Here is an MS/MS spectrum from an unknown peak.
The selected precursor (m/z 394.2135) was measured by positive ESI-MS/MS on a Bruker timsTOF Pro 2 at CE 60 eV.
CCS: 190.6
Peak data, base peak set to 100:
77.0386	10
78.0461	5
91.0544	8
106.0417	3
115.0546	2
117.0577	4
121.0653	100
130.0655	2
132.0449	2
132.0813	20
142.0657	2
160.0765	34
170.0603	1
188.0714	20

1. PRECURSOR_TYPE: [M+H]+
2. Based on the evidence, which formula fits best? C23H27N3O3
3. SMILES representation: COc1ccc(CN2CCN(C(=O)c3ccccc3N3CCCC3=O)CC2)cc1
